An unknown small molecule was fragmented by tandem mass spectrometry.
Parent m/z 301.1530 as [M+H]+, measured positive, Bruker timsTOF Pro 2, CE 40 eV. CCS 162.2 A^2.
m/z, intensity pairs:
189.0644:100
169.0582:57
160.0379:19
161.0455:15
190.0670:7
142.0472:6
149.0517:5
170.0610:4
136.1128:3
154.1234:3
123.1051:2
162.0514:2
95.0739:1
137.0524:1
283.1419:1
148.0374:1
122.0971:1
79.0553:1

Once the [M+H]+ adduct is accounted for, M = 301.1530 - 1.0073 = 300.1457 Da.
Only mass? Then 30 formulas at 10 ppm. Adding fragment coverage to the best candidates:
C10H25FN4OS2 +1.1 ppm, 80%
C15H19F3N2O +2.6 ppm, 93%
C13H16N8O +3.4 ppm, 56%
best_formula=C15H19F3N2O ppm_error=+2.6 rdbe=6
Sub-formulas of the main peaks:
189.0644 C8H8F3N2+, loss of C7H12O
161.0455 C7H6F3N+, loss of C8H14NO
160.0379 C7H5F3N+, loss of C8H15NO
154.1234 C9H16NO+, loss of C6H4F3N
Result: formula C15H19F3N2O, SMILES OC1CCN(Cc2ncccc2C(F)(F)F)C12CCCC2
